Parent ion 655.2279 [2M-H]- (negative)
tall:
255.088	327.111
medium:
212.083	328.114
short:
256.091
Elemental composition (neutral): C16H16N4O4
Structure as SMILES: Cc1nccc(C(=O)Nc2ccc(C(=O)NCCC(=O)O)cc2)n1
Instrument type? Bruker timsTOF Pro 2
Energy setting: 20/40/60 eV combined
CCS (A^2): 249.7
